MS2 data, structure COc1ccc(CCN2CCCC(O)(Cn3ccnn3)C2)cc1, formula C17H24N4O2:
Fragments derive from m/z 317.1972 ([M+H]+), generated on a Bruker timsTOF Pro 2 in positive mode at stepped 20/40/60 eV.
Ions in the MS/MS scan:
**INTENSE (30-100%)** 135.081 [C9H11O+] / 317.198 [C17H25N4O2+] / 105.070 [C8H9+]
**MODERATE (5-30%)** 103.055 [C8H7+] / 79.054 [C6H7+] / 77.039 [C6H5+] / 120.057 [C6H6N3+] / 110.097 [C7H12N+] / 230.154 [C15H20NO+] / 248.165 [C15H22NO2+] / 232.170 [C15H22NO+] / 91.055 [C7H7+]
**FAINT (0-5%)** 128.108 [C7H14NO+] / 289.192 / 134.073 [C7H8N3+]
